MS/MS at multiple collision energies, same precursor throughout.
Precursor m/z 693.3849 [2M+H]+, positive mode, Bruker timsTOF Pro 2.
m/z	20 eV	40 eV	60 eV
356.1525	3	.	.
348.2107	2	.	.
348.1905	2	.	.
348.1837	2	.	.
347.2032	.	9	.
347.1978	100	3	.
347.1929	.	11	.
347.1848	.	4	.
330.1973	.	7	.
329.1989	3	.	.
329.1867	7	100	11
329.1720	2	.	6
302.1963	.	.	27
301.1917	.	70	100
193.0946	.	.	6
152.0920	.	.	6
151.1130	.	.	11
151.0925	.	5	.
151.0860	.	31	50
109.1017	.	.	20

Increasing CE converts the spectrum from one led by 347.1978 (C19H27N2O4+) to one led by 301.1917 (C18H25N2O2+).
Question: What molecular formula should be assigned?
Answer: C19H26N2O4
Question: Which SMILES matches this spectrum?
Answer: CC(=O)Nc1ccc(NC(=O)C(C)(CC(=O)O)C2CCCCC2)cc1
